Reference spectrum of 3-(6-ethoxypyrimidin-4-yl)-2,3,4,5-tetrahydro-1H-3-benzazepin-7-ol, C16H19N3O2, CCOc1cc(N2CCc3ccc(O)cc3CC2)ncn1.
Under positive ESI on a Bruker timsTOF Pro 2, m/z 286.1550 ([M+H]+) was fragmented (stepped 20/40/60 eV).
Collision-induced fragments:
strong (>30%): 258.125 286.157
medium (5-30%): 91.055 107.050 124.051 147.081 214.088
weak (<5%): 119.087 131.050 132.057 186.093 213.103
